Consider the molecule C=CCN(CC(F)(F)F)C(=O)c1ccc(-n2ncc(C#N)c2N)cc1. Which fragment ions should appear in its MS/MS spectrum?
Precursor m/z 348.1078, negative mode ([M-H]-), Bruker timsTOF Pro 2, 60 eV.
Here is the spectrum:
+++, 30-100%: 90.0097 [C4N3-] | ++, 5-30%: 116.0381	142.0415	182.0599 | +, 0-5%: 64.0068 [C3N2-]	181.0512 [C10H5N4-]
